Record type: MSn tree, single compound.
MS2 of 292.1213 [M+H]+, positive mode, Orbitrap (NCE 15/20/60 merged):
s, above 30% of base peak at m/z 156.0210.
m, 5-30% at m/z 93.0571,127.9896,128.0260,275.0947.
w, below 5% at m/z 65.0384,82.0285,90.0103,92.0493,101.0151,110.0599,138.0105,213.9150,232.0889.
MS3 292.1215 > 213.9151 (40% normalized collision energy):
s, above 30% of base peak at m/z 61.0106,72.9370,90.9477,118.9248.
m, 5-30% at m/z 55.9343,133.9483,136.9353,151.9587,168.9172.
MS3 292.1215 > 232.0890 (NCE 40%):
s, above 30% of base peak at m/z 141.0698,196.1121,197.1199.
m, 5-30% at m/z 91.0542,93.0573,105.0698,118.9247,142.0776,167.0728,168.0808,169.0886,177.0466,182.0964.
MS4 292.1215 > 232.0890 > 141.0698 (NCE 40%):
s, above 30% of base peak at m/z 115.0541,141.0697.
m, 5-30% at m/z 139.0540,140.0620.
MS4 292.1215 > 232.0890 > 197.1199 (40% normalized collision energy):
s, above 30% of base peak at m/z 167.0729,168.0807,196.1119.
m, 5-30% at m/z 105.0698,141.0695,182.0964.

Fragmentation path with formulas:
C15H19ClN3O+ -(CH4N2O)-> C14H15ClN+ -(Cl)-> C14H15N+
1. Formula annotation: C15H18ClN3O
2. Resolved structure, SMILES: CCn1cc(Cl)cc1C(=O)NCC(N)c1ccccc1
